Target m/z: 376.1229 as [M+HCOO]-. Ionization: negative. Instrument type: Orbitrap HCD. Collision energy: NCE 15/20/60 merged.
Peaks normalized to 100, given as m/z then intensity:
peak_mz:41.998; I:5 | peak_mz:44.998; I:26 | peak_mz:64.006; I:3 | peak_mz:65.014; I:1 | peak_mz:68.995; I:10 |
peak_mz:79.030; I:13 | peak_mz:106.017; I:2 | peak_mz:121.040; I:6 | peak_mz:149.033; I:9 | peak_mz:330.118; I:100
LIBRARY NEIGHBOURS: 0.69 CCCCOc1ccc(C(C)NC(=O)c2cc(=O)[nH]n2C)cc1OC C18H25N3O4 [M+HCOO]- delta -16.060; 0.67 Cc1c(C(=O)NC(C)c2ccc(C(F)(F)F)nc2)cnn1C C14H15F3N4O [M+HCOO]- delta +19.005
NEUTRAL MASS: 331.1256
CANDIDATE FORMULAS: C10H23ClFN5O2S (+0.6 ppm), C13H24F3NOS2 (-1.3 ppm), C13H16F3N5O2 (-2.8 ppm), C9H22ClN5O6 (-3.5 ppm), C13H28Cl2NO2P (+3.7 ppm); 27 CHNOPSFCl formulas within 5 ppm
FORMULA: C13H16F3N5O2
PRECURSOR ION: C14H17F3N5O4-
FRAGMENTS: 330.118 C13H15F3N5O2-; 79.030 C4H3N2-; 68.995 CF3-
SMILES: COC(C(=O)NCc1cc(C(F)(F)F)nn1C)c1cnn(C)c1
